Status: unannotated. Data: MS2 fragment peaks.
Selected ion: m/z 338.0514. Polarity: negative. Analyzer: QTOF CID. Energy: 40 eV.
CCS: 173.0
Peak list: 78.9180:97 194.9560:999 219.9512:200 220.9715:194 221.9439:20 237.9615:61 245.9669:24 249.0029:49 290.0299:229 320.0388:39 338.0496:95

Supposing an [M-H]- ion, M works out to 338.0514 + 1.0073 = 339.0587 Da.
Allowing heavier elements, C14H18BrN3O2 fits at +1.3 ppm (RDBE 7).
Major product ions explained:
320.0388 C14H15BrN3O-, loss of water (H2O)
290.0299 C13H13BrN3-, loss of CH4O2
237.9615 C8H5BrN3O-, loss of C6H12O
219.9512 C8H3BrN3-, loss of C6H14O2
194.9560 C7H4BrN2-, loss of C7H13NO2
78.9180 Br-, loss of C14H17N3O2; bromide
Verdict: c12ncc(Br)cc1c(C(=O)NC(C)(CO)CCC)c[nH]2 (formula C14H18BrN3O2).
